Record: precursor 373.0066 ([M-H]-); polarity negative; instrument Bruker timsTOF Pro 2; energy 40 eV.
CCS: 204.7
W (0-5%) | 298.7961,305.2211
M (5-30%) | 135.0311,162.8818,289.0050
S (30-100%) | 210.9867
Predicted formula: C17H9Cl2FN4O. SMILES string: O=C(Nc1ccc(F)cc1C#N)c1cnn(-c2ccc(Cl)cc2Cl)c1. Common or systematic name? N-(2-cyano-4-fluorophenyl)-1-(2,4-dichlorophenyl)-1H-pyrazole-4-carboxamide.
